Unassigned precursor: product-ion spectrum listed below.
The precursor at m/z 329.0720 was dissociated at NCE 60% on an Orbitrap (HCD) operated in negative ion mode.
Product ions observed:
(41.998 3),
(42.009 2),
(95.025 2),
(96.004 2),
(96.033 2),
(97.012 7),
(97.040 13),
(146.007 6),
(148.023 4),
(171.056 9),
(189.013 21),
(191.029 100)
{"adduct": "[M-H]-", "formula": "C15H14N4O3S", "groups": "amide, thiophene, pyrimidine", "smiles": "Cc1cc(NC(=O)Cn2cnc3sc4c(c3c2=O)CCC4)no1"}
